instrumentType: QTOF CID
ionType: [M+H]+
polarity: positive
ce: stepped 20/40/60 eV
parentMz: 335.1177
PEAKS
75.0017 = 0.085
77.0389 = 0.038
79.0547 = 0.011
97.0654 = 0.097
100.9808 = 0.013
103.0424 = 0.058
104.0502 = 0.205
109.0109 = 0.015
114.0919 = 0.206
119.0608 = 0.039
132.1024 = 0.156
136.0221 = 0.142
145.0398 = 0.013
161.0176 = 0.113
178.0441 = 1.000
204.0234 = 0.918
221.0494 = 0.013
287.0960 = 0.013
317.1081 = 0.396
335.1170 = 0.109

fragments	317.1081 C15H17N4O2S+; 204.0234 C9H6N3OS+; 178.0441 C8H8N3S+; 114.0919 C6H12NO+; 104.0502 C7H6N+
neutral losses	H2O (water) to 317.1081
formula	C15H18N4O3S
smiles	O=C(NCC1(O)CCOCC1)Nc1nnc(-c2ccccc2)s1
name	1-[(4-hydroxyoxan-4-yl)methyl]-3-(5-phenyl-1,3,4-thiadiazol-2-yl)urea
